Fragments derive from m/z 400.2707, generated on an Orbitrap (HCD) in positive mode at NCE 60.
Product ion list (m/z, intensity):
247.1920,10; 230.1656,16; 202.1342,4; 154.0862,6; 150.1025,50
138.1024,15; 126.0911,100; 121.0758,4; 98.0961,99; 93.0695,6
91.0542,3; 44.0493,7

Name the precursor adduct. [M+H]+
Identify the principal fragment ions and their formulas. 230.1656 C14H20N3+, 150.1025 C8H12N3+, 138.1024 C7H12N3+, 126.0911 C7H12NO+, 98.0961 C6H12N+
Label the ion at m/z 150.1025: C8H12N3+
Fragment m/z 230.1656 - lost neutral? C8H14N2O2
Which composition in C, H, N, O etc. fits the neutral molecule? C22H33N5O2
Total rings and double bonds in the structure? 9
Assigned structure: CCc1nc(C)cc(N2CCC3(NC(=O)CN4CCCCCC4=O)CCCC23)n1
